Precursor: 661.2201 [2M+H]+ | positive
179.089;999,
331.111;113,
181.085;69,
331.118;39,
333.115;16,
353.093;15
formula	C14H22N2O3S2
smiles	CNS(=O)(=O)CC(=O)NCc1cc2c(s1)CCC(C)(C)C2
instrument	Bruker timsTOF Pro 2
collision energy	stepped 20/40/60 eV
ccs	255.3
